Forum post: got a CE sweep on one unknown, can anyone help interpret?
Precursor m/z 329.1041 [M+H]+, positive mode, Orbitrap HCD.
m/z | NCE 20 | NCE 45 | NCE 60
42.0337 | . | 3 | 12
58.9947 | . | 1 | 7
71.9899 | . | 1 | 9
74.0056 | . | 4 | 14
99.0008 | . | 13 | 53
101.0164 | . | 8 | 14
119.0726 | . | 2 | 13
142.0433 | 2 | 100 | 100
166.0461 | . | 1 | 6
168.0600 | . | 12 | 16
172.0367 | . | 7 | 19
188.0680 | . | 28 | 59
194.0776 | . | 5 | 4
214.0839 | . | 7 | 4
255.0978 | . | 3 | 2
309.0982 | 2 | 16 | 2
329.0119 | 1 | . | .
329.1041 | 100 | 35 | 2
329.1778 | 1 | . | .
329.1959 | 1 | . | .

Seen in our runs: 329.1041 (C14H16F3N4S+) tops the low-energy scan, 142.0433 (C5H8N3S+) tops the high-energy scan.
- Major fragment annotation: 309.0982 C14H15F2N4S+, 188.0680 C9H9F3N+, 172.0367 C8H5F3N+, 142.0433 C5H8N3S+, 101.0164 C3H5N2S+, 99.0008 C3H3N2S+, 42.0337 C2H4N+
- Predicted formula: C14H15F3N4S
- Deduced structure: s1c(C)nnc1N1CCN(c2cccc(C(F)(F)F)c2)CC1
- Record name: 1-(5-methyl-1,3,4-thiadiazol-2-yl)-4-[3-(trifluoromethyl)phenyl]piperazine
